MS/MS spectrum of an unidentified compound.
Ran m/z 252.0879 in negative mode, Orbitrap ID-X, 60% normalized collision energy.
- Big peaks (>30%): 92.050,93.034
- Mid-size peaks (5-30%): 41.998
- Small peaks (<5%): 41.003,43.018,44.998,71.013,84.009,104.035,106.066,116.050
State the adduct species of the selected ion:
[M-H]-
Determine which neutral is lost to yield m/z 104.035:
C9H8O2
Formula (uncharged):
C12H15NO5
Any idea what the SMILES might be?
C(=O)(NCC(O)C(=O)O)C(C)Oc1ccccc1
